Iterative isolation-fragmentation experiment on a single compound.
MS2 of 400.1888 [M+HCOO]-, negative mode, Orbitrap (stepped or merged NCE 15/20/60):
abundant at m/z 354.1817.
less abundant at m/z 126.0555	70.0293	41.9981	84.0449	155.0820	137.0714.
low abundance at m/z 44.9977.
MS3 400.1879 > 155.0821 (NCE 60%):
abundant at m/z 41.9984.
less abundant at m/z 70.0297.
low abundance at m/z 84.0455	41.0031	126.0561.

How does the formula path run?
C21H26N3O5- -(C14H15NO3)-> C7H11N2O2-
{"formula": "C20H25N3O3", "smiles": "C1(=O)CCC(C)(C(=O)NC2CC(=O)N(C3CC3c3ccccc3)C2)CN1"}
